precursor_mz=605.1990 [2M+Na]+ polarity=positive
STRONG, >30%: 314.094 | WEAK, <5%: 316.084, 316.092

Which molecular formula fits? C14H17N3O2S. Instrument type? Bruker timsTOF Pro 2. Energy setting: 20 eV. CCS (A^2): 241.4.
